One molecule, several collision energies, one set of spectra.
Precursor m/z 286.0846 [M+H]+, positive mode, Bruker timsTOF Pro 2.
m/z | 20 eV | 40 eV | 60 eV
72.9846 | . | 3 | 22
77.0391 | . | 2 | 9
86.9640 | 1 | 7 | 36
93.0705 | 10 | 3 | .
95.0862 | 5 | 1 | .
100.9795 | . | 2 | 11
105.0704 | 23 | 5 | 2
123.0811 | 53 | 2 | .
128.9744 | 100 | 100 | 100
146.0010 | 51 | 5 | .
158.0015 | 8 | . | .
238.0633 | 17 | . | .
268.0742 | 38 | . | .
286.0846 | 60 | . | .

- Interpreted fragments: 268.0742 C13H15ClNO3+; 238.0633 C12H13ClNO2+; 146.0010 C5H5ClNO2+; 128.9744 C5H2ClO2+; 123.0811 C8H11O+; 105.0704 C8H9+; 100.9795 C4H2ClO+; 72.9846 C3H2Cl+
- Formula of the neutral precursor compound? C13H16ClNO4
- Propose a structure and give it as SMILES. O=C(NC1CC(O)C12CCOCC2)c1ccoc1Cl
